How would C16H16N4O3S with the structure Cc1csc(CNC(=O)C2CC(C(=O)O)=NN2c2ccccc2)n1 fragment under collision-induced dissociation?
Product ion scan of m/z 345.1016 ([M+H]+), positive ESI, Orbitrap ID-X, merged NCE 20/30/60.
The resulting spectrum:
72.0028 (135), 91.0542 (94), 92.0494 (88), 95.0491 (133), 104.0494 (152), 112.0215 (999), 116.0495 (68), 118.0651 (238), 129.0478 (299), 143.0605 (59), 145.0759 (560), 161.0708 (84), 171.0555 (157), 173.0709 (68), 189.0659 (376), 215.0638 (468), 232.0903 (102), 256.0901 (80), 260.0850 (680), 345.1013 (83)
